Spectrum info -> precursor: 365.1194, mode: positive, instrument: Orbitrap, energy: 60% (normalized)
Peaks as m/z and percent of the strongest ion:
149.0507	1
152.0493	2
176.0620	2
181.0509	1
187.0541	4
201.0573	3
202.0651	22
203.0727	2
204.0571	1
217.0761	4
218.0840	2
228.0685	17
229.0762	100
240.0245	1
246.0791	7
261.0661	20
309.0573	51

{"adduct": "[M+H]+", "formula": "C15H17FN6O2S", "smiles": "CC(C)(C)NS(=O)(=O)c1cncc(-c2cc(F)c3nc(N)nn3c2)c1"}
